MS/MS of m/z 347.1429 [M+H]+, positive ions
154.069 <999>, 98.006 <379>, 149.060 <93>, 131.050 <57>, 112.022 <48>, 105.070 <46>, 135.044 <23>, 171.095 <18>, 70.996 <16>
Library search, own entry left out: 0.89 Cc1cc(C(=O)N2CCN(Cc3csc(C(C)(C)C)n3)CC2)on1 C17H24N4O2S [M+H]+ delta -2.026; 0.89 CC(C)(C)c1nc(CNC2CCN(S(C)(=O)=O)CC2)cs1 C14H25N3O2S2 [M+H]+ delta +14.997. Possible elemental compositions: C18H22N2O3S (+1.5 ppm), C21H18F4 (+3.4 ppm), C13H29Cl2N2O2P (+3.6 ppm), C10H19ClN10O2 (-7.1 ppm), C14H18N8OS (+9.2 ppm); 78 CHNOPSFCl formulas within 10 ppm. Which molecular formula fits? C18H22N2O3S. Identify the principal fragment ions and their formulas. 154.069 C8H12NS+, 149.060 C9H9O2+, 131.050 C9H7O+, 105.070 C8H9+, 98.006 C4H4NS+. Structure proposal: CC(C)(C)c1nc(CNC(=O)CCc2ccc(C(=O)O)cc2)cs1. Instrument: Bruker timsTOF Pro 2. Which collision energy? 40 eV. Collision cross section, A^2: 175.0.
